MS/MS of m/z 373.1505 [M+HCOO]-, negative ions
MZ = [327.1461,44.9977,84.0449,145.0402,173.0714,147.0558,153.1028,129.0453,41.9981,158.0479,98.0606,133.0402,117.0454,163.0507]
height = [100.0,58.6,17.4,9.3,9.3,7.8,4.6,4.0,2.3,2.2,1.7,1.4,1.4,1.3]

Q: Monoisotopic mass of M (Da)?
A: 328.1535
Q: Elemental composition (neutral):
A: C17H20N4O3
Q: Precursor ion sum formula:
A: C18H21N4O5-
Q: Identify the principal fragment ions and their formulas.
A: 327.1461 C17H19N4O3-, 173.0714 C10H9N2O-, 147.0558 C8H7N2O-, 145.0402 C8H5N2O-, 84.0449 C4H6NO-
Q: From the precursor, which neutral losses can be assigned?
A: CH2O2 (formic acid from the adduct) to 327.1461
Q: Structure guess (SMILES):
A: O=C1CC(C(=O)N2CCN(C(=O)C3CC3)CC2)c2cccnc2N1
Q: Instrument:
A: Orbitrap ID-X
Q: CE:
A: stepped or merged NCE 15/20/60
